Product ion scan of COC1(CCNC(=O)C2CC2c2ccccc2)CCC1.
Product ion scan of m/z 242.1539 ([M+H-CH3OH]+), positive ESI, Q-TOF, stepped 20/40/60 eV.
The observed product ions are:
Mz = np.array([77.039, 79.055, 81.070, 91.055, 98.097, 115.055, 117.071, 127.055, 145.065, 162.092, 174.092, 242.155])
RelativeIntensity = np.array([0.05, 0.06, 0.06, 0.18, 0.03, 0.23, 0.28, 0.59, 1.00, 0.15, 0.07, 0.40])
